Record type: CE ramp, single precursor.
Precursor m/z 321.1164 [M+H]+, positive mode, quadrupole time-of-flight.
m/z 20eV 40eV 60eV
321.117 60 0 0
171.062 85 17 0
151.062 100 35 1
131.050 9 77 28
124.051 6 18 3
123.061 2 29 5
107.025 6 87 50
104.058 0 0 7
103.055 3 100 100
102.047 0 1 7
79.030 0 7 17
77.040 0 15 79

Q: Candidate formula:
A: C15H14F2N4O2
Q: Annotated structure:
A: Cc1noc2ncnc(NC(C)c3ccccc3OC(F)F)c12
Q: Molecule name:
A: N-{1-[2-(difluoromethoxy)phenyl]ethyl}-3-methyl-[1,2]oxazolo[5,4-d]pyrimidin-4-amine
